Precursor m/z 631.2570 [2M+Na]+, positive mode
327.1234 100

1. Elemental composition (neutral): C15H17FN4O2
2. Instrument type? Bruker timsTOF Pro 2
3. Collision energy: 20 eV
4. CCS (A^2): 239.3
